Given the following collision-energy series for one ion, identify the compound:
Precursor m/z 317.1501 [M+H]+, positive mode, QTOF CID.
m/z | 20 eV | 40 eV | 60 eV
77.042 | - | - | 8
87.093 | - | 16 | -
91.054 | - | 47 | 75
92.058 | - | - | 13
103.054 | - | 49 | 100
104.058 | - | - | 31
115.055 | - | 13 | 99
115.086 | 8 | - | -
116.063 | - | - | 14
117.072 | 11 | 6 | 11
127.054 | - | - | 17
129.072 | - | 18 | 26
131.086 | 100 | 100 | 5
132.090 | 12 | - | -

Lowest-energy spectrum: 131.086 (C10H11+) on top. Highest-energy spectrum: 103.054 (C8H7+) on top.
Formula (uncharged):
C17H20N2O4
Top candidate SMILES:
O=C(O)C(=O)N1CCN(C(=O)C2(c3ccccc3)CCC2)CC1
What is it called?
2-oxo-2-[4-(1-phenylcyclobutanecarbonyl)piperazin-1-yl]acetic acid
